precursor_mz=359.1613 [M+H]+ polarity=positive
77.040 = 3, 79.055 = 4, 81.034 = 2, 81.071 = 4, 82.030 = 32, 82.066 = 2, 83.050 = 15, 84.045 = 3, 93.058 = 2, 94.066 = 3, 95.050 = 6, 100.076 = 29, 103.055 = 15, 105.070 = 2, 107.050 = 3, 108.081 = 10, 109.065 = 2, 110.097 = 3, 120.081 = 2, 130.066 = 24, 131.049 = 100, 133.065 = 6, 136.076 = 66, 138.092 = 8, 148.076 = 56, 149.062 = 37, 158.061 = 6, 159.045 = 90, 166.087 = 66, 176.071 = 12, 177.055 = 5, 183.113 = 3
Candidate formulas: C12H28ClN4O4P (+1.0 ppm), C19H22N2O5 (+3.2 ppm), C19H22F4O2 (-4.4 ppm), C22H24F2S (-7.4 ppm), C12H27FN4O3S2 (+8.8 ppm); 70 CHNOPSFCl formulas within 10 ppm
What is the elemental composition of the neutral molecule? C19H22N2O5
Translate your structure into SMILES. Cc1cc(C2(NC(=O)CCc3ccccc3C(=O)O)CCOCC2)on1
Instrument: Bruker timsTOF Pro 2
Which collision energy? 40 eV
Collision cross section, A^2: 182.7
